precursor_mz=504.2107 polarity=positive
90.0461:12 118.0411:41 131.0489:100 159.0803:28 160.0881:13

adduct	[M+H]+
neutral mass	503.2032
formula	C26H28F3N3O4
smiles	CCCC(Oc1cc(C)c(-n2cc(C(F)(F)F)cn2)c(C)c1)c1ccc(C(=O)NCCC(=O)O)cc1
name	glucagon receptor antagonists-4
instrument	Orbitrap ID-X
collision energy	NCE 60
